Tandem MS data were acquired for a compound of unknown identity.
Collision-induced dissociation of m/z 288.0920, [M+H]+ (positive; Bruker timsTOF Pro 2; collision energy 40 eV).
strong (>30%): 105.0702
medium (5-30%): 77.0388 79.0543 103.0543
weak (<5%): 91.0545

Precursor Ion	C13H14N5OS+
Formula	C13H13N5OS
Smiles	o1c(Cn2cncn2)nnc1SCCc1ccccc1
